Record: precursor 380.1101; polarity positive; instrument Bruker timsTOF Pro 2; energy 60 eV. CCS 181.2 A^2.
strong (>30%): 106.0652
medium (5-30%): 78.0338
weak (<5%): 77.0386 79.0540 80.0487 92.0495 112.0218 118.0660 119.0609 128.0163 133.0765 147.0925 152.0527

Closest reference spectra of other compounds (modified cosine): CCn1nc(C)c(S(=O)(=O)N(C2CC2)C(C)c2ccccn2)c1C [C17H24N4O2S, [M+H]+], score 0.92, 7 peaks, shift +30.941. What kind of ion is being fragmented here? [M+H]+. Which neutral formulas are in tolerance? C17H21N3O3S2 (+1.0 ppm), C17H24ClF2NS2 (+5.7 ppm), C13H27ClFNO4S2 (-6.8 ppm), C14H17N7O4S (-9.1 ppm), C14H16F3N3O6 (+9.8 ppm); 132 CHNOPSFCl formulas within 10 ppm. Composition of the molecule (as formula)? C17H21N3O3S2. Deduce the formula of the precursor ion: C17H22N3O3S2+. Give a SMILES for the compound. CC(=O)NCc1ccc(S(=O)(=O)N(C2CC2)C(C)c2ccccn2)s1. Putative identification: N-[(5-{cyclopropyl[1-(pyridin-2-yl)ethyl]sulfamoyl}thiophen-2-yl)methyl]acetamide.
